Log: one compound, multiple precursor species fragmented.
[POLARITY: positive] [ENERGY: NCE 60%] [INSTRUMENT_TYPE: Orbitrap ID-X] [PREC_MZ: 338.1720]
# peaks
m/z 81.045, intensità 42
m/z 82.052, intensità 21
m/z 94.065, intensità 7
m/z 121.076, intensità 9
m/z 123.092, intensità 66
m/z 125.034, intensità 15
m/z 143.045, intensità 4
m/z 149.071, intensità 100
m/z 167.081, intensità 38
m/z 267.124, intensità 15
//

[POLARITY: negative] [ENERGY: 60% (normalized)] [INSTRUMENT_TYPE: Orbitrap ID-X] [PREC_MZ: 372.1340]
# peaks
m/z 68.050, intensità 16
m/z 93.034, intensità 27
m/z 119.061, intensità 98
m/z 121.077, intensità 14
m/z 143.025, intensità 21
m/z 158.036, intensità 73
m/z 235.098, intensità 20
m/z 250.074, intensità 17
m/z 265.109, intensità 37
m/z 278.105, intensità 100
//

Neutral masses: 337.1647 from 338.1720 as [M+H]+, 337.1646 from 372.1340 as [M+Cl]-.
Predicted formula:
C17H19N7O
For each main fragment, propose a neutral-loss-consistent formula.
from the [M+Cl]- precursor, 121.077 C7H9N2-, 119.061 C7H7N2-
Write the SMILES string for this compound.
CCn1nnnc1-c1cccc(NC(=O)c2cnc3n2CCCC3)c1
